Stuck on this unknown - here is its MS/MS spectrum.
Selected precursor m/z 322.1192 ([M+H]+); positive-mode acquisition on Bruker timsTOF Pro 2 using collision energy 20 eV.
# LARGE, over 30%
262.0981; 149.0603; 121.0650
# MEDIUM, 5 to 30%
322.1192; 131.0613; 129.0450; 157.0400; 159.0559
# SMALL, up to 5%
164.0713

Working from [M+H]+: M = 322.1192 - 1.0073 = 321.1119 Da.
Searched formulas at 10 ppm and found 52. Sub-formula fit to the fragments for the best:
C15H16FN3O4 -1.7 ppm, 100%
C18H15N3O3 +1.8 ppm, 100%
C13H16ClN7O +4.5 ppm, 100%
C12H16N7O2P +5.0 ppm, 100%
Candidate C18H15N3O3 preferred (+1.8 ppm, RDBE 13); candidates such as C15H16FN3O4 achieve the same coverage only with more heteroatom kinds.
Fragment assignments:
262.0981 C16H12N3O+, loss of C2H4O2
149.0603 C9H9O2+, loss of C9H7N3O
131.0613 C8H7N2+, loss of C10H9NO3
129.0450 C8H5N2+, loss of C10H11NO3
121.0650 C8H9O+, loss of C10H7N3O2
Substructure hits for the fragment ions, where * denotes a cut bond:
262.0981 *C(NC(=O)c1cnc2ccccc2n1)c1ccccc1
149.0603 *C(C(=O)OC)c1ccccc1
131.0613 *c1cnc2ccccc2n1
129.0450 *c1cnc2ccccc2n1
So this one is methyl 2-phenyl-2-[(quinoxalin-2-yl)formamido]acetate, C18H15N3O3, with SMILES COC(=O)C(NC(=O)c1cnc2ccccc2n1)c1ccccc1.
